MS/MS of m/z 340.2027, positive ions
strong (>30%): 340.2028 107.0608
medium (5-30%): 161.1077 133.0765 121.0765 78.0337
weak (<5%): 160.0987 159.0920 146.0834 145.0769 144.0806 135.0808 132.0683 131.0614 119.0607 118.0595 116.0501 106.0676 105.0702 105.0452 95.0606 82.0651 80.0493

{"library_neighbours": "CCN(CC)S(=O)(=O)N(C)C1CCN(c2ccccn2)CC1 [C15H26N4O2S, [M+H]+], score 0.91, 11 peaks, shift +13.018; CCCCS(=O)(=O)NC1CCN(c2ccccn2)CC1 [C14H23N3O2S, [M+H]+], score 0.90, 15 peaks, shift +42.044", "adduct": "[M+H]+", "neutral_mass": "339.1947", "candidate_formulas": "C12H27ClFN7O (+1.4 ppm), C20H25N3O2 (+2.2 ppm), C15H25F4N3O (+6.0 ppm), C17H26F5N (-9.2 ppm); 29 CHNOPSFCl formulas within 10 ppm", "formula": "C20H25N3O2", "precursor_ion": "C20H26N3O2+", "groups": "amide; benzene ring; pyridine; piperidine", "smiles": "Cc1ccc(C)c(OCC(=O)NC2CCN(c3ccccn3)CC2)c1", "name": "2-(2,5-dimethylphenoxy)-N-[1-(pyridin-2-yl)piperidin-4-yl]acetamide", "instrument": "Bruker timsTOF Pro 2", "collision_energy": "stepped 20/40/60 eV", "ccs": "182.8"}
